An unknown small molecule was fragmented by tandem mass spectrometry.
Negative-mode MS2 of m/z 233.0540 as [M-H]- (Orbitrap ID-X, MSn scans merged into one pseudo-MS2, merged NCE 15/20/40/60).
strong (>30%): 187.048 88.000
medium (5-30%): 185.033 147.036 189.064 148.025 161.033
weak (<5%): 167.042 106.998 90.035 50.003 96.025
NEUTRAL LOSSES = CO2 (carbon dioxide) to 189.064, CH2O2 (formic acid (or H2O + CO)) to 187.048
FORMULA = C9H9F3N2O2
SMILES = O=C(O)c1c(C(F)(F)F)nc2n1CCCC2
